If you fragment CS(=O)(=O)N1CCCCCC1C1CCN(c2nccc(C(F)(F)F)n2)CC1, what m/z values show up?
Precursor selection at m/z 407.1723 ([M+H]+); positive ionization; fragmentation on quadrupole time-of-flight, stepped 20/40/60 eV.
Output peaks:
strong (>30%): 176.044 407.174
medium (5-30%): 190.059 202.059 156.037
weak (<5%): 129.026 147.017 174.028
